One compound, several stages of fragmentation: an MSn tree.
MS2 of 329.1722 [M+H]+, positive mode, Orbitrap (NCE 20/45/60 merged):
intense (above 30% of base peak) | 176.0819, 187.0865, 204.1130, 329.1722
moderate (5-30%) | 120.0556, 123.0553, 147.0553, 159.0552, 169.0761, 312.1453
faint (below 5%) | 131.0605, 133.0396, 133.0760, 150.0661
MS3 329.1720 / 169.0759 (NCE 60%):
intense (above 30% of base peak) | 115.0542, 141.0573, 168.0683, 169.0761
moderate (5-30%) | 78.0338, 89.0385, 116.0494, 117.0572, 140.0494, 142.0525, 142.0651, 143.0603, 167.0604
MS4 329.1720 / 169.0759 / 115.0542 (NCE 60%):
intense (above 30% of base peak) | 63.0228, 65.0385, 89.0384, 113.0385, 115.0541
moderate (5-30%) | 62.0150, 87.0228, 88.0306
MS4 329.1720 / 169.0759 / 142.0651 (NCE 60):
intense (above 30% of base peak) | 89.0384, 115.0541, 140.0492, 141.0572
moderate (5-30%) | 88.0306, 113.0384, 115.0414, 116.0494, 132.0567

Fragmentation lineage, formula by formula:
C16H21N6O2+, minus C5H12N4O2 gives C11H9N2+, minus C2H2N2 gives C9H7+
C16H21N6O2+, minus C5H12N4O2 gives C11H9N2+, minus CHN gives C10H8N+
Question: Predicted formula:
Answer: C16H20N6O2
Question: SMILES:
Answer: CNC(=O)c1ccn(C2CCCN(c3ccncc3C(N)=O)C2)n1
